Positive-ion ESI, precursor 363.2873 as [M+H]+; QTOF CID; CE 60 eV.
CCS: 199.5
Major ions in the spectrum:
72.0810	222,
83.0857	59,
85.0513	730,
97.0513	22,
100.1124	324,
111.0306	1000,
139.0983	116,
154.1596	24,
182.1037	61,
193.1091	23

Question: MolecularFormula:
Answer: C19H34N6O
Question: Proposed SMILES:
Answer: CC1CCCN(C(C)(C)CNC(=O)Nc2ncn(C3CCCCC3)n2)C1
Question: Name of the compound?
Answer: 3-(1-cyclohexyl-1H-1,2,4-triazol-3-yl)-1-[2-methyl-2-(3-methylpiperidin-1-yl)propyl]urea
